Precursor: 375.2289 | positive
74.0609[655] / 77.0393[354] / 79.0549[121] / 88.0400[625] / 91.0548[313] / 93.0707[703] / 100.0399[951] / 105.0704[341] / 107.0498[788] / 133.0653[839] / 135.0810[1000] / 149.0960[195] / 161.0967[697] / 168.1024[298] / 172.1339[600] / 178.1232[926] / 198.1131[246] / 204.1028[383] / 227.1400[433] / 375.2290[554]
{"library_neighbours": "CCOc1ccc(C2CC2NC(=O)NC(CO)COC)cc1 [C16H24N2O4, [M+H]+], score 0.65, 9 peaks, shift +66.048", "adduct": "[M+H]+", "candidate_formulas": "C21H30N2O4 (+2.8 ppm), C11H29ClF2N10 (-4.5 ppm), C20H33F2O2P (+8.0 ppm); 41 CHNOPSFCl formulas within 10 ppm", "formula": "C21H30N2O4", "smiles": "CCOc1ccc(C2CC2NC(=O)N2CCOC3(CCOCC3)CC2)cc1", "instrument": "Bruker timsTOF Pro 2", "collision_energy": "20/40/60 eV combined", "ccs": "204.4"}
